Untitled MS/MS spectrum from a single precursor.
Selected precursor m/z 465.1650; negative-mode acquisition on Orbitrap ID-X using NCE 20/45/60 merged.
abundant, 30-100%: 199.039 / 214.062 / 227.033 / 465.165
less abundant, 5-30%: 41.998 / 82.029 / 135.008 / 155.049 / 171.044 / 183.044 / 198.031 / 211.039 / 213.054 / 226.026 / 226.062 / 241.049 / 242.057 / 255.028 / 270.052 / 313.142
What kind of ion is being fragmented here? [M-H]-. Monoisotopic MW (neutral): 466.1740. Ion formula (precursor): C25H25N2O7-. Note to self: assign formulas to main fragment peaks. 242.057 C14H10O4-; 241.049 C14H9O4-; 135.008 C7H3O3-; 82.029 C4H4NO-; 41.998 CNO-. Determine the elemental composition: C25H26N2O7. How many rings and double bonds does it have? 14. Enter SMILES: COc1cc(C2C(C(=O)c3ccco3)=C(O)C(=O)N2c2cc(C)on2)ccc1OCCC(C)C.
